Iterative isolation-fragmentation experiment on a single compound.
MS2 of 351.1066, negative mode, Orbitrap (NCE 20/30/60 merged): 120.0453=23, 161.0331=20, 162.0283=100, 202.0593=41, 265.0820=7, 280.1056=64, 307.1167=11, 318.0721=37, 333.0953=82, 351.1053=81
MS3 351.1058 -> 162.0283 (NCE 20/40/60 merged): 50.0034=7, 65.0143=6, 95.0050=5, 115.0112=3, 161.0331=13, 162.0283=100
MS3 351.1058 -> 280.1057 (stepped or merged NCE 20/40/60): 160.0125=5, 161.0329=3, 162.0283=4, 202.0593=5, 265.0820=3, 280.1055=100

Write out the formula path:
C16H14F3N4O2- -(C11H11NO2)-> C5H3F3N3-
C16H14F3N4O2- -(C2HNO2)-> C14H13F3N3-
State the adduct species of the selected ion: [M-H]-. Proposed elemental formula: C16H15F3N4O2. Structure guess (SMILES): CC1(C)c2cccc(C(=O)NO)c2CN1c1cnc(C(F)(F)F)cn1.
